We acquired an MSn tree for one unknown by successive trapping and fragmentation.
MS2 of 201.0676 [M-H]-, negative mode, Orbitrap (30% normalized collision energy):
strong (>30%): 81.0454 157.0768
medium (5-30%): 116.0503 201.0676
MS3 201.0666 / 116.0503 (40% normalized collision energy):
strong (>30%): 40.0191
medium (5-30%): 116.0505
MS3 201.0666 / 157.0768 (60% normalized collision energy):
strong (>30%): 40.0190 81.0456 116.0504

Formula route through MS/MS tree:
C11H9N2O2-, minus CO2 gives C10H9N2-
Q: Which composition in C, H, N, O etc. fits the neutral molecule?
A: C11H10N2O2
Q: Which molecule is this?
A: 3-(3-methyl-1H-pyrazol-1-yl)benzoic acid
Q: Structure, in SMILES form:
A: Cc1ccn(-c2cccc(C(=O)O)c2)n1
